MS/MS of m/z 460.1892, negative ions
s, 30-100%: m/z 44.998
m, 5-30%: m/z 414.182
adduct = [M+HCOO]-
neutral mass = 415.1907
formula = C22H26FN3O4
fragments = 414.182 C22H25FN3O4-
class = Organoheterocyclic compounds > Diazinanes > Piperazines
groups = amide; alcohol; tertiary amine; aniline nitrogen; benzene ring; piperazine; aryl fluoride
smiles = O=C(NCCN1CCN(c2cccc3c2OCC(CO)O3)CC1)c1ccc(F)cc1
name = Flesinoxan
instrument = Orbitrap ID-X
collision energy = NCE 20
